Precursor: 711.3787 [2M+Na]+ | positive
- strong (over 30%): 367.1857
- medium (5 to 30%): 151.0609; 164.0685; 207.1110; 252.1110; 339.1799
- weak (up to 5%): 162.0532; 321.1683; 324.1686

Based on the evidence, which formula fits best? C17H24N6O2. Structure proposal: Cc1ccc(-n2nnnc2N2CCCC(O)(CC(=O)N(C)C)C2)cc1. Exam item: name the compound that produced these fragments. 2-{3-hydroxy-1-[1-(4-methylphenyl)-1H-1,2,3,4-tetrazol-5-yl]piperidin-3-yl}-N,N-dimethylacetamide. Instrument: Bruker timsTOF Pro 2. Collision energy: 40 eV. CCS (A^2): 262.6.
